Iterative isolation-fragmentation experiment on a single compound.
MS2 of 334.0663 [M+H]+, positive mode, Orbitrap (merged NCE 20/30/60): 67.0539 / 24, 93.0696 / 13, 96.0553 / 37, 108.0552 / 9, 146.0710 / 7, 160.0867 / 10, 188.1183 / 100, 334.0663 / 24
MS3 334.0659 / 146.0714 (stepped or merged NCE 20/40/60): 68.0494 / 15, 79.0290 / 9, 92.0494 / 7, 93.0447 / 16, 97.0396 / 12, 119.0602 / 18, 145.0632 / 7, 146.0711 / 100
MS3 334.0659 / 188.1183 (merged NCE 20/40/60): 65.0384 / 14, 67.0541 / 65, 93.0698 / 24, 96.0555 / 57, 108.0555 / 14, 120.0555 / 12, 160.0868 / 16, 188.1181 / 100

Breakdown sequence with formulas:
C14H17BrN5+, minus C6H9BrN2 gives C8H8N3+
C14H17BrN5+, minus C3H3BrN2 gives C11H14N3+
Molecular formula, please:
C14H16BrN5
Proposed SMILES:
Brc1cnn(C2CC3CCC(C2)N3c2ncccn2)c1
